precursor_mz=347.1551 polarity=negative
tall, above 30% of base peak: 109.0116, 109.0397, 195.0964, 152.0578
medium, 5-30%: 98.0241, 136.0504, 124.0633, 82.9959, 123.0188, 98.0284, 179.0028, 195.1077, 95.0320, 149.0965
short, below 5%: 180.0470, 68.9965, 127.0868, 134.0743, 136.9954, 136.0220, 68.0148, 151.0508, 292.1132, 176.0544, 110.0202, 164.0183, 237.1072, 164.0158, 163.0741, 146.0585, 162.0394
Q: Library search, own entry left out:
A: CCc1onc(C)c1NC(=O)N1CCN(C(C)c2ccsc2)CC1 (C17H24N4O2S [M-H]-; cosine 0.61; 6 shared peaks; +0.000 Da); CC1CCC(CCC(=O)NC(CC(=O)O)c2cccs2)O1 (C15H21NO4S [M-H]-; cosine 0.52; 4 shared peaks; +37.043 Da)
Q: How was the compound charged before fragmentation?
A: [M-H]-
Q: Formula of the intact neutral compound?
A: C17H24N4O2S
Q: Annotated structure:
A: c1(C)onc(CC)c1NC(=O)N1CCN(C(C)c2ccsc2)CC1
Q: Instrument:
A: Bruker timsTOF Pro 2
Q: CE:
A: 40 eV
Q: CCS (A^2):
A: 191.9
